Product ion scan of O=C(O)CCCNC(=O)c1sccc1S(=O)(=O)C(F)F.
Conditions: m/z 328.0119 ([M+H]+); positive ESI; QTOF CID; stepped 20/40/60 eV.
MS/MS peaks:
m/z	81.9877	86.9903	109.9824	130.9621	174.9522	176.9478	224.9491	310.0019
norm. int.	0.065	0.082	0.226	0.077	0.681	0.325	1.000	0.105
Collision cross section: 161.0
